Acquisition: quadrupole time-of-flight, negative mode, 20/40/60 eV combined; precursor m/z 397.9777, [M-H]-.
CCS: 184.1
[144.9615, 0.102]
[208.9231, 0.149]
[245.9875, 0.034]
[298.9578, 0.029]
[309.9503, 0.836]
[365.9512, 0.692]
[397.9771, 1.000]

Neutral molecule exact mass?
398.9847
Neutral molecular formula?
C15H11Cl2N3O4S
Assign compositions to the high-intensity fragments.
365.9512 C14H6Cl2N3O3S-, 208.9231 C6H3Cl2O2S-, 144.9615 C6H3Cl2-
Putative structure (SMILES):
COC(=O)c1n[nH]c2ccc(NS(=O)(=O)c3ccc(Cl)c(Cl)c3)cc12
